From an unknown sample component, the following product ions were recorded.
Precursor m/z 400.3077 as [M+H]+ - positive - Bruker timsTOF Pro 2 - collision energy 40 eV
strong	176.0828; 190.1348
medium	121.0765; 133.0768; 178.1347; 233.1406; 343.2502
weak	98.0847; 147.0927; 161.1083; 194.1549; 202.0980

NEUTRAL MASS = 399.2998
FORMULA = C23H37N5O
RDBE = 8
SMILES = CN1CCN(c2ccc(CNC(=O)N3CCCC4(CCCCC4)CC3)cn2)CC1
